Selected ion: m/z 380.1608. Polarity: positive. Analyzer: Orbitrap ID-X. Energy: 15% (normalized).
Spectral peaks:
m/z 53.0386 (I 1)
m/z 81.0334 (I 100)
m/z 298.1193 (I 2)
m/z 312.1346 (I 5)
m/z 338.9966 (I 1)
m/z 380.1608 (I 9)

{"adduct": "[M+H]+", "neutral_mass": "379.1532", "precursor_ion": "C21H22N3O4+", "fragments": "312.1346 C17H18N3O3+, 81.0334 C5H5O+", "formula": "C21H21N3O4", "rdbe": "13", "groups": "amide, methoxy, nitrile, benzene ring, furan", "smiles": "COc1ccccc1OCC(=O)Nc1c(C#N)c(C)c(C)n1Cc1ccco1"}
